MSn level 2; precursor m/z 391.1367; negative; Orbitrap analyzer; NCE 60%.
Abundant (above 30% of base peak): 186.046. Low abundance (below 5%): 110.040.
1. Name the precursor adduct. [M-H]-
2. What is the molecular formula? C22H18F2N4O
3. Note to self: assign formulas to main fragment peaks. 110.040 C6H5FN-
4. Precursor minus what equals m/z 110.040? C16H12FN3O
5. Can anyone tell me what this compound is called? 1-(3-cyano-6-fluoroquinolin-4-yl)-N-(4-fluorophenyl)piperidine-4-carboxamide
6. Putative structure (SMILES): N#Cc1cnc2ccc(F)cc2c1N1CCC(C(=O)Nc2ccc(F)cc2)CC1
